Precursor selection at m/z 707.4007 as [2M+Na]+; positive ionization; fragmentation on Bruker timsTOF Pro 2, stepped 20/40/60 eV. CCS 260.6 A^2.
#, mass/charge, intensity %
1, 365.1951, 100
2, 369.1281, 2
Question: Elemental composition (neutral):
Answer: C19H26N4O2
